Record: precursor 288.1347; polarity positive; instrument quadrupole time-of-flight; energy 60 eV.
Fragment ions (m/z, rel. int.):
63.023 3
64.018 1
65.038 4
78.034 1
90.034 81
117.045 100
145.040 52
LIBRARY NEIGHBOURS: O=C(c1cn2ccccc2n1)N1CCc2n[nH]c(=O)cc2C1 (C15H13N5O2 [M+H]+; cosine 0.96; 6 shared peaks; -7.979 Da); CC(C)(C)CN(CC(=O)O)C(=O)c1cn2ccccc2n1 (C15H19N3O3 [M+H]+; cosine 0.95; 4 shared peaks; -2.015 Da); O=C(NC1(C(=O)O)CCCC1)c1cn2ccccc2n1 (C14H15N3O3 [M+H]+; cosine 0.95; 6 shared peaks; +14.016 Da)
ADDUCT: [M+H]+
FORMULA: C15H17N3O3
FRAGMENTS: 145.040 C8H5N2O+, 117.045 C7H5N2+
RDBE: 9
SMILES: CC(CN(C(=O)c1cn2ccccc2n1)C1CC1)C(=O)O
